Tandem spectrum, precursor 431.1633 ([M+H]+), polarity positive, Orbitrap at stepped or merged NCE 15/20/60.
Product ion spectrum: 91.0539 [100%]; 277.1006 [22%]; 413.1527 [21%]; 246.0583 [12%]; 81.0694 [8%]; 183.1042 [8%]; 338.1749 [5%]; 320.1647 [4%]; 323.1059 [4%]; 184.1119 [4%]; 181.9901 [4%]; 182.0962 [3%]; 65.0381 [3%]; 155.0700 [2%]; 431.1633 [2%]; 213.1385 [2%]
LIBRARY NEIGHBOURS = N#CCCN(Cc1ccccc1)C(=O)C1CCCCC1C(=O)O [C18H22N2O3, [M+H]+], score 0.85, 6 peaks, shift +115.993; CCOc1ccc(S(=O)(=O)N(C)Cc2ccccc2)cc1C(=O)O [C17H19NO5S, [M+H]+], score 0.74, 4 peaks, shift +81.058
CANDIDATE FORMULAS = C22H26N2O5S (-0.5 ppm), C14H30N4O7S2 (+1.0 ppm), C20H23ClF4N4 (+3.0 ppm); 105 CHNOPSFCl formulas within 5 ppm
FORMULA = C22H26N2O5S
FRAGMENTS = 413.1527 C22H25N2O4S+, 277.1006 C14H17N2O2S+, 246.0583 C13H12NO2S+, 91.0539 C7H7+, 81.0694 C6H9+
SMILES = CN(Cc1ccccc1)S(=O)(=O)c1ccc(NC(=O)C2CCCCC2C(=O)O)cc1
NAME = 2-[(4-{[benzyl(methyl)amino]sulfonyl}anilino)carbonyl]cyclohexanecarboxylic acid
